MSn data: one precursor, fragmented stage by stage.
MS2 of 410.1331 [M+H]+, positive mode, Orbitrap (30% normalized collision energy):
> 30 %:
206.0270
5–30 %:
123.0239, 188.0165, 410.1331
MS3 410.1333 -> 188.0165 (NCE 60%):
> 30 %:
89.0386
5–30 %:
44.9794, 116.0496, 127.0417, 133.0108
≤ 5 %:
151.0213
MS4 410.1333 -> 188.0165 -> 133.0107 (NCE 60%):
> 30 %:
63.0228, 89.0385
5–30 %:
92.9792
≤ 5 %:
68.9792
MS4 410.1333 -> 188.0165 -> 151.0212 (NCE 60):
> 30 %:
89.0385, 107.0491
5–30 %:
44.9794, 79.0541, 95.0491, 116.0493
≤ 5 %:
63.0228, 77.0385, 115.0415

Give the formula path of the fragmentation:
C22H21FN3O2S+ -(C12H15FN2O)-> C10H6NOS+ -(C2HNO)-> C8H5S+
Formula	C22H20FN3O2S
Smiles	O=C(c1cccc(F)c1)N1CCCN(C(=O)c2ncsc2-c2ccccc2)CC1
